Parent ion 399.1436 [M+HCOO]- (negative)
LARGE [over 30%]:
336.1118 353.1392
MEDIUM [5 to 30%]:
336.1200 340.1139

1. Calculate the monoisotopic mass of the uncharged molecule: 354.1459
2. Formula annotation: C16H23ClN4O3
3. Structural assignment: NC(=O)C1CCOC1CC1CCN(C(=O)Cn2cc(Cl)cn2)CC1
4. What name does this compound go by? (2R,3R)-2-({1-[2-(4-chloro-1H-pyrazol-1-yl)acetyl]piperidin-4-yl}methyl)oxolane-3-carboxamide
5. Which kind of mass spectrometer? Bruker timsTOF Pro 2
6. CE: stepped 20/40/60 eV
7. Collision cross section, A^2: 195.8
